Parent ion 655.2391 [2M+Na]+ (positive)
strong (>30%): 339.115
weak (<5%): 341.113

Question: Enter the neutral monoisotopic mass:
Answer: 316.1245
Question: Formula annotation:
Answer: C17H20N2O2S
Question: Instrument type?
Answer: Bruker timsTOF Pro 2
Question: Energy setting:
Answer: 20 eV
Question: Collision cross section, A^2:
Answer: 241.0
